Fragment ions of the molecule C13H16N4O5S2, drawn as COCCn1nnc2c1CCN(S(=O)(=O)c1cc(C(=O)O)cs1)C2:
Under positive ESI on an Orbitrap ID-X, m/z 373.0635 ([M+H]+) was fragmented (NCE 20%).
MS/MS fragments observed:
strong (>30%): 373.0629 [C13H17N4O5S2+]
medium (5-30%): 59.0491 [C3H7O+] 154.1100 345.0570
weak (<5%): 96.0681 121.0759 [C7H9N2+] 122.0837 [C7H10N2+] 153.1022 [C8H13N2O+] 263.0848 355.0525 [C13H15N4O4S2+]
